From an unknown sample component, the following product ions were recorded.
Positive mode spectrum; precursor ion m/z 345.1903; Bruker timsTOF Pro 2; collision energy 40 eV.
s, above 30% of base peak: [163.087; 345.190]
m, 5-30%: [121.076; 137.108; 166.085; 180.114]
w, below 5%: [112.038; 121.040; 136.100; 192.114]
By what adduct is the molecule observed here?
[M+H]+
Formula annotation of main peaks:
192.114 C10H14N3O+; 180.114 C9H14N3O+; 166.085 C7H11F3N+; 163.087 C9H11N2O+; 137.108 C8H13N2+; 121.076 C7H9N2+; 112.038 C3H5F3N+
Lost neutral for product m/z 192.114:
C6H10F3N
Top-ranked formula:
C16H23F3N4O
functional_groups:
amide, tertiary amine, pyrrolidine, imidazole, trifluoromethyl
Compound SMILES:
C1CCN(CC(F)(F)F)C1CNC(=O)c1cnc2n1CCCCC2
